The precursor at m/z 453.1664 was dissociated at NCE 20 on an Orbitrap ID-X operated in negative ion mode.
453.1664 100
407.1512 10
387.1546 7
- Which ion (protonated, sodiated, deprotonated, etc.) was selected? [M-H]-
- Which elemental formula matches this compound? C25H22N6O3
- Interpreted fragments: 387.1546 C21H19N6O2-
- Exam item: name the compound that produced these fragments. Tirabrutinib
- Give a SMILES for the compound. CC#CC(=O)N1CCC(n2c(=O)n(-c3ccc(Oc4ccccc4)cc3)c3c(N)ncnc32)C1
